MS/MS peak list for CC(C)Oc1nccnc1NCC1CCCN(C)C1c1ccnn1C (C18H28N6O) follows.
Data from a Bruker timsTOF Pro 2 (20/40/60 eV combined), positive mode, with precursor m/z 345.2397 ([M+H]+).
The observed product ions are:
180.1501[1000] 345.2404[878] 124.0509[877] 110.0968[519] 149.1078[476] 95.0606[242] 166.0979[201] 303.1930[175]
Collision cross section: 183.5
